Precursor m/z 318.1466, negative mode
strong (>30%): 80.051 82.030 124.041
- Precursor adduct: [M-H]-
- What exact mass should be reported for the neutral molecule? 319.1532
- Neutral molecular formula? C16H21N3O4
- What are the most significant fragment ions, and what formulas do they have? 124.041 C6H6NO2-; 82.030 C4H4NO-; 80.051 C5H6N-
- Compound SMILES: n1(CCC(=O)N2CCCC3C(=O)NCC32)c(C)cc(O)cc1=O
- MS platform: Bruker timsTOF Pro 2
- Collision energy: 60 eV
- CCS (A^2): 173.6
